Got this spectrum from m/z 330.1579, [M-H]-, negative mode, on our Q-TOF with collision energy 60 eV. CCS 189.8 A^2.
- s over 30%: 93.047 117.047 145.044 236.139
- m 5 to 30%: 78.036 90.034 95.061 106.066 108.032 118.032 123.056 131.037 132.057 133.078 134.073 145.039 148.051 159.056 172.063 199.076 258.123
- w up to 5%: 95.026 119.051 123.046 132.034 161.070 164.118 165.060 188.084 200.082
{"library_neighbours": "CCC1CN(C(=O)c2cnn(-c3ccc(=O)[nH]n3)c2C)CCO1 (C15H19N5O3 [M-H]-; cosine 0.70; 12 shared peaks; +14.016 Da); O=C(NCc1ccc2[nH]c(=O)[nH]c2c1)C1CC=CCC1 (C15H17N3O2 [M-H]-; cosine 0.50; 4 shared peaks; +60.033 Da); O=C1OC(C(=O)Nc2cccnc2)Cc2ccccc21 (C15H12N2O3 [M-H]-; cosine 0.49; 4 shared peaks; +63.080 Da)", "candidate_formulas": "C9H27ClN7O2P (-0.2 ppm), C16H21N5O3 (+2.2 ppm), C13H27F2NO4S (+6.9 ppm), C9H26N5O6P (+9.4 ppm); 36 CHNOPSFCl formulas within 10 ppm", "formula": "C16H21N5O3", "fragments": "106.066 C7H8N-, 95.061 C5H7N2-, 93.047 C5H5N2-", "smiles": "CCc1c(C(=O)N2CC(C)OC(C)C2)cnn1-c1ccc(=O)[nH]n1", "name": "6-[4-(2,6-dimethylmorpholine-4-carbonyl)-5-ethyl-1H-pyrazol-1-yl]-2,3-dihydropyridazin-3-one"}
